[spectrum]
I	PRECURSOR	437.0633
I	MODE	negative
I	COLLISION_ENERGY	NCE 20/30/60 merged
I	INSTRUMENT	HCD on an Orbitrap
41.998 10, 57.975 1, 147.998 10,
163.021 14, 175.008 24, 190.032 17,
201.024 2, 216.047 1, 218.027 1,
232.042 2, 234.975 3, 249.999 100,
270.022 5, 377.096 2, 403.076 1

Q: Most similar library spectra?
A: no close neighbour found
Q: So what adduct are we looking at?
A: [M-H]-
Q: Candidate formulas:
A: C15H28Cl2O6S2 (+0.3 ppm), C22H18N2O4S2 (-0.5 ppm), C14H19F4O9P (+0.7 ppm), C21H16FN4O2PS (-2.2 ppm), C17H13F3N6O3S (-3.7 ppm); 179 CHNOPSFCl formulas within 5 ppm
Q: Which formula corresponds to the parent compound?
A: C22H18N2O4S2
Q: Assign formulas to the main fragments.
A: 270.022 C14H8NO3S-, 249.999 C11H8NO2S2-, 234.975 C10H5NO2S2-, 190.032 C10H8NOS-, 163.021 C9H7OS-, 41.998 CNO-
Q: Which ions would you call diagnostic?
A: 41.998 = cyanate
Q: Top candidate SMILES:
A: COc1ccc(C2c3sc(=O)[nH]c3SC3C(=O)N(c4ccc(C)cc4)C(=O)C32)cc1
